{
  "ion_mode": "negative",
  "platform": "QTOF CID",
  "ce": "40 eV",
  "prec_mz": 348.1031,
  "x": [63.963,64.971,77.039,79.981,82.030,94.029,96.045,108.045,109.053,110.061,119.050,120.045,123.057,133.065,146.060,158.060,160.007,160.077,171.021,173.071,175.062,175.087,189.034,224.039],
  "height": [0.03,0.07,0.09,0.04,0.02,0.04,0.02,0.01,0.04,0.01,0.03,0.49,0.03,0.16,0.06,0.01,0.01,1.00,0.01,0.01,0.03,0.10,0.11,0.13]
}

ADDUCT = [M-H]-
FORMULA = C16H19N3O4S
GROUPS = amide, sulfonamide, benzene ring
SMILES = CCc1cc(CNS(=O)(=O)C2CN(C(=O)c3ccccc3)C2)on1
